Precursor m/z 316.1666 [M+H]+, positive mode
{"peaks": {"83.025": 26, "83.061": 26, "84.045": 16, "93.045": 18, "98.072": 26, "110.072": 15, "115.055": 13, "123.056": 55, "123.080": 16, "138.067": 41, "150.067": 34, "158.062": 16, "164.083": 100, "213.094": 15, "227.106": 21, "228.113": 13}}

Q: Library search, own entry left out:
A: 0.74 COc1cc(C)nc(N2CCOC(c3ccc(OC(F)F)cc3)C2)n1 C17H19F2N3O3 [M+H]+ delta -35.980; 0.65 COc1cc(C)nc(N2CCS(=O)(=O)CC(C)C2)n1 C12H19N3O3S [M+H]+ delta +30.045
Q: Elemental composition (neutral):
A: C17H21N3O3
Q: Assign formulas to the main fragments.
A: 164.083 C8H10N3O+; 158.062 C10H8NO+; 150.067 C7H8N3O+; 138.067 C6H8N3O+; 123.080 C8H11O+; 123.056 C6H7N2O+; 93.045 C5H5N2+; 83.061 C4H7N2+
Q: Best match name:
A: 4-(4-methoxy-6-methylpyrimidin-2-yl)-2-(3-methoxyphenyl)morpholine
Q: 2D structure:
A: c1(OC)cccc(C2CN(c3nc(C)cc(OC)n3)CCO2)c1
Q: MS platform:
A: Bruker timsTOF Pro 2
Q: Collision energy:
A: 60 eV
